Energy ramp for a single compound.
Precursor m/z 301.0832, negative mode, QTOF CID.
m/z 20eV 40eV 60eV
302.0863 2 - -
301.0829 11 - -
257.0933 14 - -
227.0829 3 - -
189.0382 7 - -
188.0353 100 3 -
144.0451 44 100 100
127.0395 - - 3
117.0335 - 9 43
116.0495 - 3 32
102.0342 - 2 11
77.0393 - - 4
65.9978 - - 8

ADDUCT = [M-H]-
FRAGMENTS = 257.0933 C14H13N2O3-; 144.0451 C9H6NO-; 116.0495 C8H6N-
FORMULA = C15H14N2O5
SMILES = O=C(O)C1COCCN1C(=O)c1coc(-c2ccccc2)n1
